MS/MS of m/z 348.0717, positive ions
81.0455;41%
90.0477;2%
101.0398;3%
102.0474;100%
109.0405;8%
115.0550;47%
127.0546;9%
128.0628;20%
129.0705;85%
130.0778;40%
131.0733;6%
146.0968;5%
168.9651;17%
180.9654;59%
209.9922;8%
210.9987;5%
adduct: [M+H]+
formula: C16H18BrN3O
fragments: 180.9654 C8H6Br+, 130.0778 C10H10+, 129.0705 C10H9+, 115.0550 C9H7+, 81.0455 C4H5N2+
groups: amide; benzene ring; pyrazole; aryl bromide
smiles: CN(CC1(c2ccc(Br)cc2)CC1)C(=O)Cc1ccn[nH]1
instrument: Bruker timsTOF Pro 2
collision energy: 60 eV
